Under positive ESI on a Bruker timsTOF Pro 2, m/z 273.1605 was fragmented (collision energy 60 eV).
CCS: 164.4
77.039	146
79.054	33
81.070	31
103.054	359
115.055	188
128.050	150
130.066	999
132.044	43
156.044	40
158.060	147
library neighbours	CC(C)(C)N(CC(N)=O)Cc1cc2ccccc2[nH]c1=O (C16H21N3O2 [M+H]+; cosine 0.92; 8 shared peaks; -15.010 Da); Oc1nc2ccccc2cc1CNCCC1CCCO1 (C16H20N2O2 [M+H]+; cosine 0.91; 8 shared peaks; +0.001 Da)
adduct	[M+H]+
neutral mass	272.1525
formula	C16H20N2O2
fragments	158.060 C10H8NO+, 156.044 C10H6NO+, 130.066 C9H8N+, 128.050 C9H6N+, 77.039 C6H5+
diagnostic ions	77.039 = phenyl
groups	alcohol, secondary amine, benzene ring, pyridine
smiles	OCC1(NCc2cc3ccccc3nc2O)CCCC1
name	3-({[1-(hydroxymethyl)cyclopentyl]amino}methyl)quinolin-2-ol
